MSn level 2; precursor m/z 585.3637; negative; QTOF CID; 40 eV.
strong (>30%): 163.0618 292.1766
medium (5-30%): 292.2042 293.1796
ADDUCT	[2M-H]-
FORMULA	C14H23N5O2
FRAGMENTS	292.1766 C14H22N5O2-; 163.0618 C7H7N4O-
SMILES	C1N(C(=O)NCc2nc(C3CC3)n[nH]2)CCCC1(C)OC
